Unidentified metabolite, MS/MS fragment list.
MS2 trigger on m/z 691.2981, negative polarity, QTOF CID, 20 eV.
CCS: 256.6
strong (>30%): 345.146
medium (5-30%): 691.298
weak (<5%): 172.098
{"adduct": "[2M-H]-", "neutral_mass": "346.1529", "precursor_ion": "C36H43N4O10-", "formula": "C18H22N2O5", "rdbe": "9", "smiles": "O=C(O)CCN(C(=O)C1CNC(=O)c2ccccc21)C1CCOCC1"}
